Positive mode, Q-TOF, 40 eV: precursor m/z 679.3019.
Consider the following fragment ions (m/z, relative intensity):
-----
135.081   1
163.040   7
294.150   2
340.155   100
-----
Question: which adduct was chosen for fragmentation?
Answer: [2M+H]+
Question: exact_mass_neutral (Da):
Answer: 339.1471
Question: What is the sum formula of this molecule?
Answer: C20H21NO4
Question: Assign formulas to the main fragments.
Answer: 340.155 C20H22NO4+; 163.040 C9H7O3+
Question: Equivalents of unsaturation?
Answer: 11
Question: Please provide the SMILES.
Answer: COc1ccc2c(c1)N(C(=O)c1cccc(CC(=O)O)c1)CCCC2
